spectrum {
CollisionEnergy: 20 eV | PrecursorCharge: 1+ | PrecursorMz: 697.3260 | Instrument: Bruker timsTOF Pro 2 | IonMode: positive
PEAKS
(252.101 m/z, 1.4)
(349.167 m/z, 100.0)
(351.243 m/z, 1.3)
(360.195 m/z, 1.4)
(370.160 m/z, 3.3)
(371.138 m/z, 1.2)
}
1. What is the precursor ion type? [2M+H]+
2. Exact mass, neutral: 348.1586
3. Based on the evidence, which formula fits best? C20H20N4O2
4. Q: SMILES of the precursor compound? COc1cccc(-n2cc(C(=O)N3CCC3Cc3ccccc3)nn2)c1
5. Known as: 4-(2-benzylazetidine-1-carbonyl)-1-(3-methoxyphenyl)-1H-1,2,3-triazole
